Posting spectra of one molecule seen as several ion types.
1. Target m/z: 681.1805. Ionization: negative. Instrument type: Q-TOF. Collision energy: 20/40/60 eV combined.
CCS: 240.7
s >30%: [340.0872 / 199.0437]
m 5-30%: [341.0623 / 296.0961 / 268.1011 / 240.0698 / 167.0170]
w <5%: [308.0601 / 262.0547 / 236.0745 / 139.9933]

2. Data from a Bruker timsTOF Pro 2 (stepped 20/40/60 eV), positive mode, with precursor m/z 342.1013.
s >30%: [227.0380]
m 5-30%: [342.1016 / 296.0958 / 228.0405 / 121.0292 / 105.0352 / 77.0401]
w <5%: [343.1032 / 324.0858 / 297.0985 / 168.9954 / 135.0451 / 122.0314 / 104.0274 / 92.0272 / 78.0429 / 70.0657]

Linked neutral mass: 341.0939 from 681.1805 as [2M-H]-; 341.0940 from 342.1013 as [M+H]+
- Suggest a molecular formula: C15H19NO6S
- Fragment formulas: from the [M+H]+ precursor, 296.0958 C14H18NO4S+, 227.0380 C10H11O4S+, 77.0401 C6H5+
- Write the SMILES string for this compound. c1cc(C(=O)N2CCCC2C(=O)O)ccc1S(=O)(=O)CCOC
